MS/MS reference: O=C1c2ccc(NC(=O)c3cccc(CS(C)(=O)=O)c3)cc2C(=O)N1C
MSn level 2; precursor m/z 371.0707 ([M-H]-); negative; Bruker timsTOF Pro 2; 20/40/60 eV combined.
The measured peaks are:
- BIG PEAKS, > 30 %: 292.0848 [C17H12N2O3-], 371.0714 [C18H15N2O5S-]
- MID-SIZE PEAKS, 5–30 %: 175.0493, 201.0284
- SMALL PEAKS, ≤ 5 %: 291.0721, 291.0827
